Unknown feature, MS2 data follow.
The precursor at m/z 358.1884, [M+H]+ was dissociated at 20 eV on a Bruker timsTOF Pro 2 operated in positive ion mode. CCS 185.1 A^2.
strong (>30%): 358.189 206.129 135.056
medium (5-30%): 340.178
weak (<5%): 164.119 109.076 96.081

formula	C18H23N5O3
smiles	O=C(c1cnn2c1CCC2)N1CCCC(O)(Cc2nc(C3CC3)no2)C1
